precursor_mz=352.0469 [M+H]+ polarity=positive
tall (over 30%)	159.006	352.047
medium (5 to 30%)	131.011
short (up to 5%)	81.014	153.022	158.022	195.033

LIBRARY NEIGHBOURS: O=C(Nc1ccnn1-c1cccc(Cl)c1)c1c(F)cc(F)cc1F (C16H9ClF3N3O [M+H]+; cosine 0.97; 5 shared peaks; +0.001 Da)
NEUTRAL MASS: 351.0386
CANDIDATE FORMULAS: C11H7ClFN9O2 (+0.3 ppm), C13H19Cl2N3S2 (-0.3 ppm), C10H13F4NO6S (-1.0 ppm), C10H14ClN5O5S (-2.3 ppm), C16H9ClF3N3O (+2.8 ppm); 116 CHNOPSFCl formulas within 10 ppm
FORMULA: C16H9ClF3N3O
FRAGMENTS: 159.006 C7H2F3O+; 131.011 C6H2F3+
SMILES: c1(C(=O)Nc2ccnn2-c2ccc(Cl)cc2)c(F)cc(F)cc1F
INSTRUMENT: Bruker timsTOF Pro 2
COLLISION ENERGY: 20/40/60 eV combined
CCS: 174.6
